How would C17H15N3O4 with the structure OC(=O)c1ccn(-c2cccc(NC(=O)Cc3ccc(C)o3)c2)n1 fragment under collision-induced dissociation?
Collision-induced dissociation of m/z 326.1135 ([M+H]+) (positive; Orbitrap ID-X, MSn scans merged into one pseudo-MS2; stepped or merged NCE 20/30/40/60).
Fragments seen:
>30%: 95.0490
5-30%: 43.0178, 65.0385, 67.0541, 214.0611, 230.0564, 308.1031, 326.1136
